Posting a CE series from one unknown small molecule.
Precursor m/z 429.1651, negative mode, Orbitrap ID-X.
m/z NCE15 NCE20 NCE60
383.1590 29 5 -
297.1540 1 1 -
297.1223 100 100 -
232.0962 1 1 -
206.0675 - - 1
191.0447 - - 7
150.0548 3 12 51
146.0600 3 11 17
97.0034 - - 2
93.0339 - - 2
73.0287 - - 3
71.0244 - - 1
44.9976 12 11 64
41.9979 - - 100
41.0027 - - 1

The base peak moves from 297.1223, C17H17N2O3-, at the lowest energy to 41.9979, CNO-, at the highest.
{"adduct": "[M+HCOO]-", "fragments": "383.1590 C21H23N2O5-; 297.1223 C17H17N2O3-; 44.9976 CHO2-; 41.9979 CNO-", "formula": "C21H24N2O5", "smiles": "c1ccccc1CC(NC(=O)c1ccc(OC)cc1)C(=O)NCCC(=O)OC"}
